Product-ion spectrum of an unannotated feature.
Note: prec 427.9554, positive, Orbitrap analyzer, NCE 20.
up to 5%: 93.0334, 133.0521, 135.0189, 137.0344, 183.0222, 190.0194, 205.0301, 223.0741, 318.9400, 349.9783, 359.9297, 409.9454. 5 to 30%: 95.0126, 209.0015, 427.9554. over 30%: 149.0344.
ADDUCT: [M+H]+
FRAGMENTS: 409.9454 C14H9IN3O2S+, 209.0015 C8H5N2O3S+, 183.0222 C7H7N2O2S+
FORMULA: C14H10IN3O3S
SMILES: O=C(CSc1nnc(-c2ccco2)o1)Nc1ccc(I)cc1
NAME: 2-{[5-(2-furyl)-1,3,4-oxadiazol-2-yl]sulfanyl}-N-(4-iodophenyl)acetamide
